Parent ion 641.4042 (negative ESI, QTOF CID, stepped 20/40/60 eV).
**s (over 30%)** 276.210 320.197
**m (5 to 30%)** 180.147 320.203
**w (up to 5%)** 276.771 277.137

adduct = [2M-H]-
formula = C17H27N3O3
rdbe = 6
smiles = CC(C)Cn1ncc(NC(=O)C2(C(=O)O)CCCC2)c1C(C)C
